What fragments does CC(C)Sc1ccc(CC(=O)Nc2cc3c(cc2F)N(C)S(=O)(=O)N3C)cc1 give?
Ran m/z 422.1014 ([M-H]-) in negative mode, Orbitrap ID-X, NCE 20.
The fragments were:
{"peak_mz": [122.0190, 165.0735, 180.0571, 190.0413, 192.0570, 295.0775, 338.1325, 358.1385], "intensity": [20, 22, 45, 3, 15, 13, 30, 100], "ion": ["", "", "", "", "", "", "C19H20N3OS-", "C19H21FN3OS-"]}
